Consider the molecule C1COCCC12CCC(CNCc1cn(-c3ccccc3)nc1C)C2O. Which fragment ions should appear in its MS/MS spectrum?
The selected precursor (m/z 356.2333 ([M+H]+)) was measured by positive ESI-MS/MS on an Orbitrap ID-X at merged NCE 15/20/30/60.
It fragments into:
- Dominant, 30-100%: 171.092 [C11H11N2+]
- Intermediate, 5-30%: 103.054 [C8H7+] 130.065 356.233 [C21H30N3O2+]
- Minor, 0-5%: 68.049 [C4H6N+] 156.068 [C10H8N2+]
